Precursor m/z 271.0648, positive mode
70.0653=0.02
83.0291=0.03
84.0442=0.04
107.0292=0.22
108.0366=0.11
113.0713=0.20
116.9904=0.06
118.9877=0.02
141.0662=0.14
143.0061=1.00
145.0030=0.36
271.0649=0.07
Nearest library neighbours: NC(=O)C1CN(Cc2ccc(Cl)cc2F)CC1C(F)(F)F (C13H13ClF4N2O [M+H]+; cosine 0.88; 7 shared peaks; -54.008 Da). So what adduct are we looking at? [M+H]+. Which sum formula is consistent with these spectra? C12H12ClFN2O2. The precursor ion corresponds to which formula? C12H13ClFN2O2+. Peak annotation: 143.0061 C7H5ClF+; 141.0662 C6H9N2O2+; 113.0713 C5H9N2O+; 108.0366 C7H5F+; 107.0292 C7H4F+. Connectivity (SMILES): CC1(C)NC(=O)N(Cc2ccc(Cl)c(F)c2)C1=O. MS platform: Bruker timsTOF Pro 2. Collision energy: 20/40/60 eV combined. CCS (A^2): 157.3.
